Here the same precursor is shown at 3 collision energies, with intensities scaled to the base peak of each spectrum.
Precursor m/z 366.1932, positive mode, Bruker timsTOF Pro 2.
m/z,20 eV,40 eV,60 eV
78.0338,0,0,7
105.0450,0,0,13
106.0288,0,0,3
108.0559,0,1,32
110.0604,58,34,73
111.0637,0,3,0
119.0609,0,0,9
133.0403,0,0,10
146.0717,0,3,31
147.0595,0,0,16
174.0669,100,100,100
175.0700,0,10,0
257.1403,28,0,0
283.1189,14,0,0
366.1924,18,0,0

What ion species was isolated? [M+H]+. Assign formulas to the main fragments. 257.1403 C14H17N4O+; 174.0669 C9H8N3O+; 146.0717 C8H8N3+; 110.0604 C6H8NO+. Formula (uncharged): C20H23N5O2. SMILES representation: Cc1cc2ncc(C(=O)N3CCC(Oc4ccncc4C)CC3)c(C)n2n1.
